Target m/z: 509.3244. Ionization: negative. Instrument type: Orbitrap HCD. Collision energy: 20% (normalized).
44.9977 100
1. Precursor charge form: [M+HCOO]-
2. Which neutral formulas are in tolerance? C27H40N6O (-0.4 ppm), C25H50FO2PS (+1.9 ppm), C26H44N2O5 (+2.5 ppm), C26H44F4O2 (-3.3 ppm), C20H45N6O4P (+4.8 ppm); 25 CHNOPSFCl formulas within 5 ppm
3. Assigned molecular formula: C27H40N6O
4. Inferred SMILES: CCCNc1cc(N2CCC(CCC(=O)NC3CCN(Cc4ccccc4)CC3)CC2)ncn1
